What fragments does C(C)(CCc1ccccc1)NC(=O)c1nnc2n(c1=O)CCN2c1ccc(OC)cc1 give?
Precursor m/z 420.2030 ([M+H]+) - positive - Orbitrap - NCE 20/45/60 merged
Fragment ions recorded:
<masses>91.0540 161.0708 162.0785 188.0817 189.0895 243.0876 289.0932 420.2023</masses>
<heights>11 6 17 52 31 10 100 100</heights>
